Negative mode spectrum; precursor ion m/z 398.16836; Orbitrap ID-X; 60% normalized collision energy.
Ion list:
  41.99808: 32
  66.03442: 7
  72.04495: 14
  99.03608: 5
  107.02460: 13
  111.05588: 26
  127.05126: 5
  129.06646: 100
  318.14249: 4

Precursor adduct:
[M-H]-
Top-ranked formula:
C19H24F3N3O3
Structure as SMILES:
CC(=O)N1CC(O)CC1C(=O)NC1CN(CC(F)(F)F)CC1c1ccccc1
